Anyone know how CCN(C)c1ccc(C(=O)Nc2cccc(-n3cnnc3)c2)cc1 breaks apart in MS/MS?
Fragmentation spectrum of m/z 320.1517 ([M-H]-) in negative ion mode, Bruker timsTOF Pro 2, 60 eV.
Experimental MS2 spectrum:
104.0505|4;115.0296|4;157.0406|2;158.0358|100;160.0512|3;185.0471|18;220.0887|4;235.0987|3;262.1079|2;263.0942|14;290.1056|51
